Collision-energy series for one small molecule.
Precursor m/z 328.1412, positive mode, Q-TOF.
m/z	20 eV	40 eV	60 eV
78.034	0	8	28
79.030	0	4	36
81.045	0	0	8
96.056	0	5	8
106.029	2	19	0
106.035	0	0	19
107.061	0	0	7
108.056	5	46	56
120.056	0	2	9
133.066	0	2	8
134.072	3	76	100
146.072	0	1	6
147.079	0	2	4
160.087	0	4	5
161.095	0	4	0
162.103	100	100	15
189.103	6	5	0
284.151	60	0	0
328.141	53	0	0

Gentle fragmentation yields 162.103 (C9H12N3+) as the main ion, while stronger fragmentation makes 134.072 (C7H8N3+) the main ion.
What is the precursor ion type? [M+H]+
Fragment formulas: 284.151 C15H18N5O+, 162.103 C9H12N3+, 134.072 C7H8N3+, 108.056 C5H6N3+, 106.029 C6H4NO+, 79.030 C4H3N2+, 78.034 C5H4N+
Which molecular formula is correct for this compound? C16H17N5O3
SMILES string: O=C(NC1CCCN(c2ncccn2)C1)c1ccc(C(=O)O)nc1
